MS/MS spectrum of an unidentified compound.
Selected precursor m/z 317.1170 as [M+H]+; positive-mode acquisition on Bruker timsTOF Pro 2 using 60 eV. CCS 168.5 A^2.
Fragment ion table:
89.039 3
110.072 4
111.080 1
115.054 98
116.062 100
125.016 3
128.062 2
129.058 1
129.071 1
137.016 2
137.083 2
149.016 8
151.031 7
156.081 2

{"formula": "C16H17ClN4O", "smiles": "Cc1nnc2n1CCN(C(=O)C1(c3ccc(Cl)cc3)CC1)C2"}
